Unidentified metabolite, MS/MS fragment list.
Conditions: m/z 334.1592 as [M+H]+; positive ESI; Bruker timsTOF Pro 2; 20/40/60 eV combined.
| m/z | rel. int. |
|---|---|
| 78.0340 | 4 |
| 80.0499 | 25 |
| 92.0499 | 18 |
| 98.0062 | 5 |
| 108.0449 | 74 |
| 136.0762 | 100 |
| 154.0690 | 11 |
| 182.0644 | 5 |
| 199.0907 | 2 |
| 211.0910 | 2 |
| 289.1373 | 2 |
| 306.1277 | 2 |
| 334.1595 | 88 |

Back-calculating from [M+H]+, 334.1592 - 1.0073 yields a neutral mass of 333.1519 Da.
48 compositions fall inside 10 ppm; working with C17H23N3O2S (+2.5 ppm; RDBE 8).
Product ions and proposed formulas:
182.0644 C9H12NOS+, loss of C8H12N2O
154.0690 C8H12NS+, loss of C9H12N2O2
136.0762 C8H10NO+, loss of C9H14N2OS
108.0449 C6H6NO+, loss of C11H18N2OS
98.0062 C4H4NS+, loss of C13H20N2O2
92.0499 C6H6N+, loss of C11H18N2O2S
80.0499 C5H6N+, loss of C12H18N2O2S
78.0340 C5H4N+, loss of C12H20N2O2S
Interpreted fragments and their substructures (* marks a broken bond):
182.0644 *C(=O)Cc1csc(C(C)(C)C)n1
154.0690 *Cc1csc(C(C)(C)C)n1
136.0762 *Cc1cccnc1OCC
98.0062 *Cc1csc(*)n1
The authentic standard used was 2-(2-tert-butyl-1,3-thiazol-4-yl)-N-[(2-ethoxypyridin-3-yl)methyl]acetamide, C17H23N3O2S, SMILES CCOc1ncccc1CNC(=O)Cc1csc(C(C)(C)C)n1.
